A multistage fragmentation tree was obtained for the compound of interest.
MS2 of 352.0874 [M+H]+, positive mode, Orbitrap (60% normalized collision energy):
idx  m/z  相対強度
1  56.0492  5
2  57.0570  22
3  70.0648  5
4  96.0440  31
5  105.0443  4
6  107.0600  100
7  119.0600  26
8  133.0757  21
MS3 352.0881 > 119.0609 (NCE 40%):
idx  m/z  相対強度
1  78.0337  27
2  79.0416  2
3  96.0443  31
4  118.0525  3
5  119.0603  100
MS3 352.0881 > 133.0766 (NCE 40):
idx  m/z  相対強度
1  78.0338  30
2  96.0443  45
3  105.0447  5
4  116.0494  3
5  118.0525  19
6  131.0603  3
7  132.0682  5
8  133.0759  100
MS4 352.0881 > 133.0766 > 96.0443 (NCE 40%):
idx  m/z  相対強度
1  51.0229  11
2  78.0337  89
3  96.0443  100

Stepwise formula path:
C16H19ClN3O2S+ -(C9H12ClNO2S)-> C7H7N2+
C16H19ClN3O2S+ -(C8H10ClNO2S)-> C8H9N2+
Formula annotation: C16H18ClN3O2S. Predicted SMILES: S(=O)(=O)(c1cccc(Cl)c1C)N(C)C1CN(c2ccccn2)C1.
